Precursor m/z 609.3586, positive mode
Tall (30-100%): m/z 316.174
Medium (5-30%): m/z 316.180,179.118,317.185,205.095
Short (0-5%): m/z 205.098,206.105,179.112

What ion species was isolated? [2M+Na]+. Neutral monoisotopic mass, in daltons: 293.1852. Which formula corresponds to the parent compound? C14H23N5O2. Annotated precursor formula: C28H46N10NaO4+. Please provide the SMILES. Cc1cc(NC(=O)NCCN2CCCCCC2=O)n(C)n1. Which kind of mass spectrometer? Bruker timsTOF Pro 2. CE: 20/40/60 eV combined. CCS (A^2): 252.9.
